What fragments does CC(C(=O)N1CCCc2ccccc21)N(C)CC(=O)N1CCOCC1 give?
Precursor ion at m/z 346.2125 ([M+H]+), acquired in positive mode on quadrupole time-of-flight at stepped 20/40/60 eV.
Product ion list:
small peaks, 0-5%: 72.081 [C4H10N+] 100.076 [C5H10NO+] 114.092 [C6H12NO+] 231.150 [C14H19N2O+]
mid-size peaks, 5-30%: 70.065 [C4H8N+] 146.097 [C10H12N+] 346.213 [C19H28N3O3+]
big peaks, 30-100%: 185.129 [C9H17N2O2+]
